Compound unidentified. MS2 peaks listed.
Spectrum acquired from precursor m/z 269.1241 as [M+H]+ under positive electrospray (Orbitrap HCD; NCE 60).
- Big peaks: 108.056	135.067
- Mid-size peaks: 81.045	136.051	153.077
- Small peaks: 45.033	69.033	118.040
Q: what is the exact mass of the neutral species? 268.1172. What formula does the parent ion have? C11H17N4O4+. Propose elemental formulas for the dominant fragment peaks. 135.067 C6H7N4+, 108.056 C5H6N3+, 81.045 C4H5N2+. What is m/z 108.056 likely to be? C5H6N3+. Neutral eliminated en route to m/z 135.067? C5H10O4. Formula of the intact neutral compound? C11H16N4O4. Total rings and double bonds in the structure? 6. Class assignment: Imidazodiazepines. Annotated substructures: alcohol; aniline nitrogen; imidazole. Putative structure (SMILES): C1(n2cnc3c2NC=NCC3O)CC(O)C(CO)O1. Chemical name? pentostatin. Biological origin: Streptomyces antibioticus, Aspergillus nidulans.
